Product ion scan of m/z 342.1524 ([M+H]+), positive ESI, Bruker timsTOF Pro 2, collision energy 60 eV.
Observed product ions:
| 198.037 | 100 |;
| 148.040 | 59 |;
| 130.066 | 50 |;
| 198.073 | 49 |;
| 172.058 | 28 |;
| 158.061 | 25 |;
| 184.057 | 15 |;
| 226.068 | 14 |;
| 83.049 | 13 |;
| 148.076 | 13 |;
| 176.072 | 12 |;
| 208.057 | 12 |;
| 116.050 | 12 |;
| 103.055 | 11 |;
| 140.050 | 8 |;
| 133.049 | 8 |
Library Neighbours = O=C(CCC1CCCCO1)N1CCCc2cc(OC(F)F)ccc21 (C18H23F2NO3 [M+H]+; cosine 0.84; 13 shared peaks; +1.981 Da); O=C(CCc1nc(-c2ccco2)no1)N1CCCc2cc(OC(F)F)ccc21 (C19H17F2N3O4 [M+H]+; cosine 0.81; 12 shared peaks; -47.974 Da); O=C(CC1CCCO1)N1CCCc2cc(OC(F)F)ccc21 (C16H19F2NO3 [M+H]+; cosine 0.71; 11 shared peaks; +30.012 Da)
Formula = C17H21F2NO4
Fragments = 198.073 C10H10F2NO+; 198.037 C9H6F2NO2+; 172.058 C8H8F2NO+
Smiles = CC(C)(CC(=O)O)CC(=O)N1CCCc2cc(OC(F)F)ccc21
